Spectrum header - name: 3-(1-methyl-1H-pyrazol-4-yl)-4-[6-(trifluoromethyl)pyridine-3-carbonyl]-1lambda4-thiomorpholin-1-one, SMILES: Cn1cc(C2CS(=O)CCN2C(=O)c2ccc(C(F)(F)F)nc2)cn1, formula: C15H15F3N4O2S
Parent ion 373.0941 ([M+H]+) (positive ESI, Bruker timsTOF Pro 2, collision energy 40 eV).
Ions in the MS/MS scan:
strong (>30%): 174.017 [C7H3F3NO+] 174.022
medium (5-30%): 94.065 [C6H8N+] 100.114 108.069 109.075 [C6H9N2+] 146.024 203.041
weak (<5%): 80.051 108.046 110.005 146.020 [C6H3F3N+] 148.088 166.124 269.101 [C12H12F3N4+]
CCS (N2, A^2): 192.8
